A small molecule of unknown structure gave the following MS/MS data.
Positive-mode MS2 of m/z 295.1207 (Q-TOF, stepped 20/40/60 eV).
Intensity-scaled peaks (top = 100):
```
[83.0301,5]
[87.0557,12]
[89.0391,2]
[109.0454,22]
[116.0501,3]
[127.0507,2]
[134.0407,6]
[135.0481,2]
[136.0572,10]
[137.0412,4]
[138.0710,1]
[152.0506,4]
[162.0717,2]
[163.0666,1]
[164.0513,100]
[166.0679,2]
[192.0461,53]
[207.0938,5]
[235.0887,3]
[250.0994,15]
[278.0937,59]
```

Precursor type [M+H]+; M(neutral) = 295.1207 - 1.0073 = 294.1134 Da.
Candidate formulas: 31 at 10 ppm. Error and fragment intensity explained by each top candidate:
C12H22O6S -1.0 ppm, 54%
C13H15FN4O3 +2.1 ppm, 93%
C8H16ClFN8O +5.0 ppm, 89%
C13H18ClF3N2 +8.0 ppm, 61%
C8H18N6O4S +8.2 ppm, 79%
Formula C13H15FN4O3 matches the most product ion signal (+2.1 ppm, 8 rings plus double bonds).
Given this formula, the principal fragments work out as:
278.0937 C13H13FN3O3+, loss of ammonia (H3N)
250.0994 C12H13FN3O2+, loss of formamide (or NH3 + CO) (CH3NO)
207.0938 C11H12FN2O+, loss of C2H4N2O2
192.0461 C10H7FNO2+, loss of C3H9N3O
164.0513 C9H7FNO+, loss of C4H9N3O2
136.0572 C8H7FN+, loss of C5H9N3O3
134.0407 C8H5FN+, loss of C5H11N3O3
109.0454 C7H6F+, loss of C6H10N4O3; fluorobenzyl
87.0557 C3H7N2O+, loss of C10H9FN2O2
Substructures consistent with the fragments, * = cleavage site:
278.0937 *C(=O)c1cc(F)c(C)c(NCC(=O)N2CCNC2=O)c1
250.0994 *c1cc(F)c(C)c(NCC(=O)N2CCNC2=O)c1
192.0461 *C(=O)CNc1cc(C(*)=O)cc(F)c1C
136.0572 *CNc1cc(*)cc(F)c1C
Verdict: Cc1c(F)cc(C(N)=O)cc1NCC(=O)N1CCNC1=O (formula C13H15FN4O3).
